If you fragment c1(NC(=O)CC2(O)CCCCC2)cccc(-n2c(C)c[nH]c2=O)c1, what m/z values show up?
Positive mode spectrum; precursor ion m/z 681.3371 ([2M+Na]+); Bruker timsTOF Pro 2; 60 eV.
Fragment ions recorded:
352.1638;100 | 254.0905;25 | 238.0584;18 | 212.0797;11
Ion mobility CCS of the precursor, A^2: 260.1
